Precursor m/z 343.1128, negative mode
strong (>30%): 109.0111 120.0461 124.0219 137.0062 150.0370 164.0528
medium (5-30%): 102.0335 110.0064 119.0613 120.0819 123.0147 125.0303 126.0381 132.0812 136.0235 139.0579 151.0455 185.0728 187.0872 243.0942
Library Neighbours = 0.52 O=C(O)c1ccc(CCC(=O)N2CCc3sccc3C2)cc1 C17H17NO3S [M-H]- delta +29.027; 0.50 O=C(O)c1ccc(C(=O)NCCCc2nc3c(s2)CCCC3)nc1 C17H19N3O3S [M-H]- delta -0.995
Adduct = [M-H]-
Formula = C18H20N2O3S
Fragments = 164.0528 C9H10NS-; 150.0370 C8H8NS-; 124.0219 C6H6NS-; 120.0461 C7H6NO-; 109.0111 C6H5S-
Smiles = O=C(O)c1ccc(C(=O)NCCCc2nc3c(s2)CCCC3)cc1
Name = 4-{[3-(4,5,6,7-tetrahydro-1,3-benzothiazol-2-yl)propyl]carbamoyl}benzoic acid
Instrument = Bruker timsTOF Pro 2
Collision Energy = 60 eV
Ccs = 180.8
